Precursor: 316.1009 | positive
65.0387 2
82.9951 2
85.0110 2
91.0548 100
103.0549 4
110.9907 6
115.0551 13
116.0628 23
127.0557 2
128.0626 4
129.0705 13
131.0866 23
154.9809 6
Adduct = [M+H]+
Formula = C17H17NO3S
Fragments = 131.0866 C10H11+; 116.0628 C9H8+; 91.0548 C7H7+
Smiles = CN(C(=O)c1ccc(C(=O)O)s1)C1CCc2ccccc2C1
Instrument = Bruker timsTOF Pro 2
Collision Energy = 60 eV
Ccs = 175.0
